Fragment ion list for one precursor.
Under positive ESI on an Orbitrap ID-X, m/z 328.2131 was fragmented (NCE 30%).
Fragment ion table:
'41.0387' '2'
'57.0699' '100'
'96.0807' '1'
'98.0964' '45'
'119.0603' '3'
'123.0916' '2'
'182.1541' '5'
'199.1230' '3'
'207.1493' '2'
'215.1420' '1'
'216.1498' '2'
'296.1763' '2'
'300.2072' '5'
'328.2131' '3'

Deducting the [M+H]+ adduct from the precursor gives 328.2131 - 1.0073 = 327.2058 Da.
Q: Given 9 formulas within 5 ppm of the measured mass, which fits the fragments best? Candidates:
C18H25N5O -0.3 ppm, 100%
C10H27ClFN9 -1.1 ppm, 90%
C10H29N7O3S +1.7 ppm, 88%
C15H26FN5O2 -3.8 ppm, 94%
C17H29NO5 +3.8 ppm, 89%
Fragment-based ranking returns C18H25N5O; error = -0.3 ppm, RDBE = 9.
Reading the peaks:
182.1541 C11H20NO+, loss of C7H6N4
98.0964 C6H12N+, loss of C12H14N4O
57.0699 C4H9+, loss of C14H17N5O; butyl cation
Our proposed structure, CC(C)(C)C(=O)N1CCC(Cn2cc(-c3ccccn3)nn2)CC1, matches the formula C18H25N5O.
